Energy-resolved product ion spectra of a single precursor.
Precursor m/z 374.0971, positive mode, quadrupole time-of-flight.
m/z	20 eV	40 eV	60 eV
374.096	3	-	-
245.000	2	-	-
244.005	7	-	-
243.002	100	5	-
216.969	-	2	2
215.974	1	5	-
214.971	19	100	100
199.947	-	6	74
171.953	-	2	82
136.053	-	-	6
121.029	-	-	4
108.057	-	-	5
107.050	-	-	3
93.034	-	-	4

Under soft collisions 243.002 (C10H12BrO2+) leads; under hard collisions 214.971 (C8H8BrO2+) leads.
Fragmented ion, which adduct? [M+H]+. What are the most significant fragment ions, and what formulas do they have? 243.002 C10H12BrO2+; 214.971 C8H8BrO2+; 199.947 C7H5BrO2+; 171.953 C6H5BrO+. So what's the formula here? C16H24BrNO4. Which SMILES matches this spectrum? CCOc1c(Br)cc(CNCC2(O)CCOCC2)cc1OC.
